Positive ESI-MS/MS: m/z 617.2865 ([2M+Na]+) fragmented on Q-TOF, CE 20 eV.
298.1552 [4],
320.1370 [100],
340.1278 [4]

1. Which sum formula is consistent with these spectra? C17H19N3O2
2. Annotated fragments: 320.1370 C17H19N3NaO2+
